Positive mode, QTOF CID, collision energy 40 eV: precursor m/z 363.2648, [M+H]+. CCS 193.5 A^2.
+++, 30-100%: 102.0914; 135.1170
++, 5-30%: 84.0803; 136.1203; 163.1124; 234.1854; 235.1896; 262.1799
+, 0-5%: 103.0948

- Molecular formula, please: C21H34N2O3
- Enter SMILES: C1C2CC3CC(C2)CC1(C(=O)NC(C(=O)N1CCC(O)CC1)C(C)C)C3
